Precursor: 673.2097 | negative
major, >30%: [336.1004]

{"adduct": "[2M-H]-", "neutral_mass": "337.1081", "formula": "C17H20ClNO4", "precursor_ion": "C34H39Cl2N2O8-", "instrument": "Bruker timsTOF Pro 2", "collision_energy": "40 eV", "ccs": "240.8"}
